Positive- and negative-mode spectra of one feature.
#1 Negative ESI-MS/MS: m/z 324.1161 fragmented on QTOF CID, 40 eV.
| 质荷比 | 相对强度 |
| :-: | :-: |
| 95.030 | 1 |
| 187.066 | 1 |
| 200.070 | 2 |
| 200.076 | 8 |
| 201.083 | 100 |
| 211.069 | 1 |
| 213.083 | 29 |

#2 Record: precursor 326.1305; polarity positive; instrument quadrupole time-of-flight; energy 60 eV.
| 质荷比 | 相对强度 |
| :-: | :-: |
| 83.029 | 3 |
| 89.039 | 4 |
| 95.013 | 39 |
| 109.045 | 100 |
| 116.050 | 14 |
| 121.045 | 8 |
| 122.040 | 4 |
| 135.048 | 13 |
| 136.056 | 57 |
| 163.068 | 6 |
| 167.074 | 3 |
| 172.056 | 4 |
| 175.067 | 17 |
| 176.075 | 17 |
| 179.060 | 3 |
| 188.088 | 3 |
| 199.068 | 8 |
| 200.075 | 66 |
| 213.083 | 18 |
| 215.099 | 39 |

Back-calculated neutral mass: 325.1234 from 324.1161 as [M-H]-; 325.1232 from 326.1305 as [M+H]+.
What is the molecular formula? C18H16FN3O2
Propose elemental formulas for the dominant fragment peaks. from the [M+H]+ precursor, 215.099 C13H12FN2+; 213.083 C13H10FN2+; 200.075 C12H9FN2+; 109.045 C7H6F+; 95.013 C5H3O2+
Structure, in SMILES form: O=C(c1ccco1)N1CCCC1c1nc(-c2ccccc2F)c[nH]1
